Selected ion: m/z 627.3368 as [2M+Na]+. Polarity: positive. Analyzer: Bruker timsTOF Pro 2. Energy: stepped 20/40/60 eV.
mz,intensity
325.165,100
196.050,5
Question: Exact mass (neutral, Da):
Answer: 302.1743
Question: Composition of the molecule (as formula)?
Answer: C16H22N4O2
Question: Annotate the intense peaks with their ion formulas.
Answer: 325.165 C16H22N4NaO2+, 196.050 C11H6N3O+
Question: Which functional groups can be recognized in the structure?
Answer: urea; pyridine; imidazole
Question: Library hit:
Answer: 3-ethyl-1-({imidazo[1,2-a]pyridin-2-yl}methyl)-3-[(oxolan-3-yl)methyl]urea
Question: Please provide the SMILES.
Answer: CCN(CC1CCOC1)C(=O)NCc1cn2ccccc2n1
